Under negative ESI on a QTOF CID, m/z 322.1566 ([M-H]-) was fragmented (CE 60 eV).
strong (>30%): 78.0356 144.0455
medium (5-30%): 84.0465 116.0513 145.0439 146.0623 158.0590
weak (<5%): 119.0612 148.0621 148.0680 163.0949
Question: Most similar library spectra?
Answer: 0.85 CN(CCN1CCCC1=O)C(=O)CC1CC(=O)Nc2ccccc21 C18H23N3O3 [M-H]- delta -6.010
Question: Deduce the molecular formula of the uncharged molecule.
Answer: C19H21N3O2
Question: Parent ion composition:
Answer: C19H20N3O2-
Question: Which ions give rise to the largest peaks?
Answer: 146.0623 C9H8NO-; 144.0455 C9H6NO-; 116.0513 C8H6N-; 84.0465 C4H6NO-; 78.0356 C5H4N-
Question: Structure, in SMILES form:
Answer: CC(NC(=O)CCC1Cc2ccccc2NC1=O)c1ccncc1
